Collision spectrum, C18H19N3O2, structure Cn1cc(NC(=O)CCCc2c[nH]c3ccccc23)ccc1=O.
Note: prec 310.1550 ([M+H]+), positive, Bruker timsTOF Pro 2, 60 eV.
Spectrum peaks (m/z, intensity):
large (> 30 %): 144.082, 143.074, 130.066, 125.072, 117.058, 110.048 | medium (5–30 %): 107.061, 82.053
CCS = 170.2
